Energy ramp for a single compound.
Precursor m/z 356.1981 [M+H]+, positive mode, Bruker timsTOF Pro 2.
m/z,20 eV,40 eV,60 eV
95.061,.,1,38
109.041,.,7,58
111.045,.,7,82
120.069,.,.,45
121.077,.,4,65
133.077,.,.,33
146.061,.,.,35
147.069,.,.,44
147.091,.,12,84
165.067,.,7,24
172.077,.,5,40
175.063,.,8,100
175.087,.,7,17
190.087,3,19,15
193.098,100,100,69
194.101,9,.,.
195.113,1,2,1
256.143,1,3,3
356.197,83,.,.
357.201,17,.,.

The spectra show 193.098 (C10H13N2O2+) as the strongest signal at low energy, with 175.063 (C10H9NO2+) taking its place at high energy.
Q: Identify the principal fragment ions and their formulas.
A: 193.098 C10H13N2O2+; 190.087 C11H12NO2+; 175.087 C10H11N2O+; 175.063 C10H9NO2+; 172.077 C11H10NO+; 165.067 C8H9N2O2+; 147.091 C9H11N2+; 147.069 C9H9NO+
Q: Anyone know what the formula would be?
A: C20H25N3O3
Q: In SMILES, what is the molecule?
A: C1(c2nccn2C)OCCCC1C(=O)N1CCc2c(cccc2OC)C1
Q: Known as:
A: 5-methoxy-2-[(2R,3R)-2-(1-methyl-1H-imidazol-2-yl)oxane-3-carbonyl]-1,2,3,4-tetrahydroisoquinoline
